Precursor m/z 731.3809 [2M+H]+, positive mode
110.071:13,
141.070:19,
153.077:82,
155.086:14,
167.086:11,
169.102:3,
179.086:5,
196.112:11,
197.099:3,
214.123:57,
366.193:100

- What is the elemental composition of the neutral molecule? C20H23N5O2
- Elucidated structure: CC(NC(=O)N1CC(OCc2cccc3ccccc23)C1)c1nncn1C
- MS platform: Bruker timsTOF Pro 2
- Energy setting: 20/40/60 eV combined
- CCS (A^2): 257.3
